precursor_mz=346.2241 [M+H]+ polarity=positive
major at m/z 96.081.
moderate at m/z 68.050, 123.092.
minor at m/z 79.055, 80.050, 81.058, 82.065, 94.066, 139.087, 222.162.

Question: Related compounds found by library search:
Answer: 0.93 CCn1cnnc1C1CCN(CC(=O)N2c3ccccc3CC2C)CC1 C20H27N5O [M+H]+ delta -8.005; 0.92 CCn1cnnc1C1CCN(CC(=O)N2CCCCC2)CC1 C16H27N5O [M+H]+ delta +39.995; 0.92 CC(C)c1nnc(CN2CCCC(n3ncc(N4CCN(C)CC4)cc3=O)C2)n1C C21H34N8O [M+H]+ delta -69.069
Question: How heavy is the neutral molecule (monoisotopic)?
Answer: 345.2165
Question: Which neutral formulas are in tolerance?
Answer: C10H29ClFN9O (+0.2 ppm), C18H27N5O2 (+1.0 ppm), C13H28ClN9 (+3.5 ppm), C16H32N3O3P (-3.8 ppm), C18H32FNO2S (+8.8 ppm); 18 CHNOPSFCl formulas within 10 ppm
Question: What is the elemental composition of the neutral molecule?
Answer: C18H27N5O2
Question: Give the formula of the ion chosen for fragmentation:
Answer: C18H28N5O2+
Question: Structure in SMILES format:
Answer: CC(C)(C)c1nc(CN2CCCCC2c2nnc(C3CCC3)o2)no1
Question: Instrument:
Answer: Bruker timsTOF Pro 2
Question: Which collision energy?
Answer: 60 eV
Question: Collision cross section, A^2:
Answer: 188.3
